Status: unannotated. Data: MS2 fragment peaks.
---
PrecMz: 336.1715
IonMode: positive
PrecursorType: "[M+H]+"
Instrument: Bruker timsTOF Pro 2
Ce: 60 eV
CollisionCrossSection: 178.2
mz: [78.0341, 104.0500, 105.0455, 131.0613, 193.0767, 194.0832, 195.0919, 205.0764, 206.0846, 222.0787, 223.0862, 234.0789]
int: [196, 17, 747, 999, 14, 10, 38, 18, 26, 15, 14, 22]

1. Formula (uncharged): C20H21N3O2
2. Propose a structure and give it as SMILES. c1ccc(C(=O)N(CC)C2CC2)cc1OCc1cn2ccccc2n1
